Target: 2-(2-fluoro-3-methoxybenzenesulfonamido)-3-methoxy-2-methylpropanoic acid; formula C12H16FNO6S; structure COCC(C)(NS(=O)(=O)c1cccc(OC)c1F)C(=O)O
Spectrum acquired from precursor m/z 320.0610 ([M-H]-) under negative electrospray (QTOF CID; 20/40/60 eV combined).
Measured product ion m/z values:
75.0247 (128), 77.9660 (91), 91.0195 (82), 95.0307 (313), 105.0355 (397), 124.0332 (167), 125.0414 (949), 130.0665 (50), 139.0565 (89), 145.0539 (54), 168.9837 (63), 184.0073 (22), 189.0027 (999), 194.0282 (172), 204.0136 (537), 209.0152 (734), 224.0388 (366), 244.0442 (159), 272.0579 (37), 320.0616 (305)
